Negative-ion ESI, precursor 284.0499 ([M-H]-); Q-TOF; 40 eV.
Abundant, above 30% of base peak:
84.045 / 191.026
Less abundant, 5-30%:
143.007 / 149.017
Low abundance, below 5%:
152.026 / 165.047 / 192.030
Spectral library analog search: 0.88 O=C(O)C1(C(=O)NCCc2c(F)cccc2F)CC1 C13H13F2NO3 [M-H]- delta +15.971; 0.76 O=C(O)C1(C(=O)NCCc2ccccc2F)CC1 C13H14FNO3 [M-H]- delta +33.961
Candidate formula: C13H13ClFNO3
Formula, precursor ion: C13H12ClFNO3-
Fragment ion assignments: 143.007 C7H5ClF-; 84.045 C4H6NO-
Structure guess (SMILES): O=C(O)C1(C(=O)NCCc2c(F)cccc2Cl)CC1
